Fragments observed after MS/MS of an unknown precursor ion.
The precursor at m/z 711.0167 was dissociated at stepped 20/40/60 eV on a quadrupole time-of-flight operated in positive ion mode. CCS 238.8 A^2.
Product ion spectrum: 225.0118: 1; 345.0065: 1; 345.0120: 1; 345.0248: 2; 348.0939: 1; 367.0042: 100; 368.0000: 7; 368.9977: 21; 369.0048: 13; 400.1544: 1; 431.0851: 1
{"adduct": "[2M+Na]+", "formula": "C15H9ClN4O2S", "smiles": "Cn1c(-c2nc(-c3ncsc3Cl)no2)cc2ccccc2c1=O"}
